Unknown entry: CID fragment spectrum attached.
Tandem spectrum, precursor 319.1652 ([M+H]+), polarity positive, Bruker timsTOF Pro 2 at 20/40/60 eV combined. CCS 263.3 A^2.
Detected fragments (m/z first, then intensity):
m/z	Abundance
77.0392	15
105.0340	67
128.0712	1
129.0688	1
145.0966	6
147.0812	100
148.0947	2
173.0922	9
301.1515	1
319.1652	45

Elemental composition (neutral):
C17H22N2O4
Proposed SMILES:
COCC(=O)NC1CN(C(=O)C2(c3ccccc3)CCCO2)C1
